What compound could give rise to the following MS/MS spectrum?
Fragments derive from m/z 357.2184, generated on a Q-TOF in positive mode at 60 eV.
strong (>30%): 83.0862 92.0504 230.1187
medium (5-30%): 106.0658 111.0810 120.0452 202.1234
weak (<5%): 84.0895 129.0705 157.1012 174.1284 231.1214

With [M+H]+ as the ion type, we get M = 357.2184 - 1.0073 = 356.2111.
The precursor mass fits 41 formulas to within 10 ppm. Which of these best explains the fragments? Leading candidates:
C14H28N8OS +1.2 ppm, 95%
C21H28N2O3 +3.2 ppm, 95%
C16H29ClN6O +5.6 ppm, 90%
C16H26F2N6O -7.0 ppm, 79%
C14H25FN8O2 +7.5 ppm, 79%
Fragment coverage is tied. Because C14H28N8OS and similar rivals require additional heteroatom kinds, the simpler C21H28N2O3 is chosen (+3.2 ppm; RDBE 9).
Interpretation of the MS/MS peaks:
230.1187 C14H16NO2+, loss of C7H13NO
202.1234 C13H16NO+, loss of C8H13NO2
174.1284 C12H16N+, loss of C9H13NO3
120.0452 C7H6NO+, loss of C14H23NO2
111.0810 C7H11O+, loss of C14H18N2O2
106.0658 C7H8N+, loss of C14H21NO3
92.0504 C6H6N+, loss of C15H23NO3
83.0862 C6H11+, loss of C15H18N2O3
Pretty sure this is O=C(Nc1cccc(C(=O)N2CCOC3(CCC3)C2)c1)C1CCCCC1 - formula checks out as C21H28N2O3.
